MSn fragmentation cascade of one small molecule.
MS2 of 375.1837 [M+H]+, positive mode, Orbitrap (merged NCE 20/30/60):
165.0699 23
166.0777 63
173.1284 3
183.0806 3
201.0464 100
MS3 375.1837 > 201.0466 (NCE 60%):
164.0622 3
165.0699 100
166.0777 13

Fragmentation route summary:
C21H28ClN2O2+ -(C8H18N2O2)-> C13H10Cl+
Formula	C21H27ClN2O2
Class	Benzene and substituted derivatives / Diphenylmethanes
Smiles	OCCOCCN1CCN(C(c2ccccc2)c2ccc(Cl)cc2)CC1
Name	hydroxyzine
